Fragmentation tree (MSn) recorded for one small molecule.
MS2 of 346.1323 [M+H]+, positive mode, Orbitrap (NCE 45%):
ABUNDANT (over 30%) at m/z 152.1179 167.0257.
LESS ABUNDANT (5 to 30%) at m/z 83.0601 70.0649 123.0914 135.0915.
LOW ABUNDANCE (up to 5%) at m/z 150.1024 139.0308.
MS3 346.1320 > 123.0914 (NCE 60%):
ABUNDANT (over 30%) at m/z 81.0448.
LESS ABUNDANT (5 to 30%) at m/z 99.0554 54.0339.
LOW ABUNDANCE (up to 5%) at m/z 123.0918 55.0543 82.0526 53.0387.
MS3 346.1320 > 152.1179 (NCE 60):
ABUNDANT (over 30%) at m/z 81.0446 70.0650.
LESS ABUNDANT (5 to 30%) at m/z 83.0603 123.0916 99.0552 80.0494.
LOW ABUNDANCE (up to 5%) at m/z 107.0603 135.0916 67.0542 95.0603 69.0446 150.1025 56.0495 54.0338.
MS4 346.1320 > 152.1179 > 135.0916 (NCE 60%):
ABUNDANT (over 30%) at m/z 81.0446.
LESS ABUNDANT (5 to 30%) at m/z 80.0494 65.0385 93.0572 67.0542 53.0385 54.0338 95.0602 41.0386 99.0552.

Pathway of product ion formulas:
C18H21ClN3O2+ -(C11H10ClNO2)-> C7H11N2+
C18H21ClN3O2+ -(C10H7ClO2)-> C8H14N3+ -(H3N)-> C8H11N2+
Molecular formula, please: C18H20ClN3O2. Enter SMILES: O=C(Cc1cc(Cl)cc2c1OCC2)N1CCCC(c2ccn[nH]2)C1.
